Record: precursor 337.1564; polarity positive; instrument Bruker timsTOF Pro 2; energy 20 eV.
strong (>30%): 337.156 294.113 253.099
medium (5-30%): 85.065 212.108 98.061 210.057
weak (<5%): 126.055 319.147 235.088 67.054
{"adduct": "[M+H]+", "candidate_formulas": "C10H21FN8O2S (-0.3 ppm), C14H22F2N2O5 (-1.7 ppm), C17H21FN2O4 (+1.7 ppm), C8H20F4N8S (+7.0 ppm); 51 CHNOPSFCl formulas within 10 ppm", "formula": "C17H21FN2O4", "fragments": "294.113 C15H17FNO4+; 253.099 C12H14FN2O3+; 85.065 C5H9O+", "groups": "amide; lactam; benzene ring; aryl fluoride", "smiles": "CN1CC(C(=O)Nc2cc(F)ccc2OCC2CCCO2)CC1=O", "name": "N-{5-fluoro-2-[(oxolan-2-yl)methoxy]phenyl}-1-methyl-5-oxopyrrolidine-3-carboxamide"}
